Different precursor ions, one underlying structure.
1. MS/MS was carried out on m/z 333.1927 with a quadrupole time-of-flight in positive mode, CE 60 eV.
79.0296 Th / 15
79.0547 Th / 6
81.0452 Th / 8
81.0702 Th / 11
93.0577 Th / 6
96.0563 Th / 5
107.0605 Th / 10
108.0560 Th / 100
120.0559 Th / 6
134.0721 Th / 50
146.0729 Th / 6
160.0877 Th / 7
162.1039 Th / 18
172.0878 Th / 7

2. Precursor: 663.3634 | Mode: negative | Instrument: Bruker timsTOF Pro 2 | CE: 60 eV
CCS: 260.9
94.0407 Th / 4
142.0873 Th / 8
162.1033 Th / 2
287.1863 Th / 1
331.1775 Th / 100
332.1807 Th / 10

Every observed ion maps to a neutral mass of 332.1854 from 333.1927 as [M+H]+; 332.1853 from 663.3634 as [2M-H]-.
FORMULA	C17H24N4O3
FRAGMENTS	from the [M+H]+ precursor, 162.1039 C9H12N3+; 134.0721 C7H8N3+; 108.0560 C5H6N3+; 81.0702 C6H9+; 79.0296 C4H3N2+
SMILES	O=C(O)C1CCCC(NC(=O)C2CCN(c3cnccn3)CC2)C1
NAME	3-[1-(pyrazin-2-yl)piperidine-4-amido]cyclohexane-1-carboxylic acid
